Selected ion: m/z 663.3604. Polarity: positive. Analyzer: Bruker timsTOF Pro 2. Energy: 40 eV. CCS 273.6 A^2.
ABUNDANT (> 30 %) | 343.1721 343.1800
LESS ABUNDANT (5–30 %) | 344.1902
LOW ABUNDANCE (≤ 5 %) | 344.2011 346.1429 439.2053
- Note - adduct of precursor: [2M+Na]+
- what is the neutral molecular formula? C16H24N4O3
